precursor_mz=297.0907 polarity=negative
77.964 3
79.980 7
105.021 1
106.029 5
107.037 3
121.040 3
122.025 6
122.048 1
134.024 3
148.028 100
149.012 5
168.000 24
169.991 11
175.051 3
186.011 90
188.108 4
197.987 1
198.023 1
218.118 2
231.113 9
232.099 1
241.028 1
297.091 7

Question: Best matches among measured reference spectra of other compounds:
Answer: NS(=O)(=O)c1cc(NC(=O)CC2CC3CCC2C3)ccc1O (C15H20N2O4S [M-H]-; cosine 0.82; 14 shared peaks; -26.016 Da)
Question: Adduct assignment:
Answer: [M-H]-
Question: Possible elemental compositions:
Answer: C16H14F4O (-0.3 ppm), C13H18N2O4S (-2.5 ppm), C13H15FN2O5 (+5.0 ppm); 44 CHNOPSFCl formulas within 10 ppm
Question: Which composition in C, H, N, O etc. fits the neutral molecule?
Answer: C13H18N2O4S
Question: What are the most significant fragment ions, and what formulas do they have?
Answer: 186.011 C6H6N2O3S-, 169.991 C6H4NO3S-, 168.000 C6H4N2O2S-
Question: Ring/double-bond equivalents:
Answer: 6
Question: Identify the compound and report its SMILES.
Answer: C=C(C)CC(C)C(=O)Nc1ccc(O)c(S(N)(=O)=O)c1
Question: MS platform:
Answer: Bruker timsTOF Pro 2
Question: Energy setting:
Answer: 40 eV
Question: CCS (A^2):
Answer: 177.3
